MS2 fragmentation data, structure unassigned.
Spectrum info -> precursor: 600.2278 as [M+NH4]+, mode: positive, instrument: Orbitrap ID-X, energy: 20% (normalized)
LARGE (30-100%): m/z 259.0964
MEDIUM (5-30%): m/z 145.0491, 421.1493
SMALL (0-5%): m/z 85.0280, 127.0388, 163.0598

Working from [M+NH4]+: M = 600.2278 - 18.0338 = 582.1940 Da.
350 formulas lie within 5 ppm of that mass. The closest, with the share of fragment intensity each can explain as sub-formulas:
C33H36Cl2O5 0.0 ppm, 100%
C32H36ClO6P +0.3 ppm, 100%
C32H30N4O5S +0.5 ppm, 100%
C27H34O14 -1.5 ppm, 100%
Tied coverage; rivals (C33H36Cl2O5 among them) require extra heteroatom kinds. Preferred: C27H34O14, -1.5 ppm, RDBE 11.
Subformula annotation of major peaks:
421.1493 C21H25O9+, loss of C6H13NO5
259.0964 C15H15O4+, loss of C12H23NO10
163.0598 C6H11O5+, loss of C21H27NO9
145.0491 C6H9O4+, loss of C21H29NO10
85.0280 C4H5O2+, loss of C23H33NO12
Cleavage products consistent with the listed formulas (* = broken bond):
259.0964 *Oc1cc(O)cc(C=Cc2ccc(O*)c(OC)c2)c1
Everything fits Gnetifolin K, C27H34O14, SMILES COc1cc(C=Cc2cc(O)cc(OC3OC(CO)C(O)C(O)C3O)c2)ccc1OC1OC(CO)C(O)C(O)C1O.
Pathway/superclass/class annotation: Shikimates and Phenylpropanoids / Stilbenoids
Known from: Gnetum gnemon
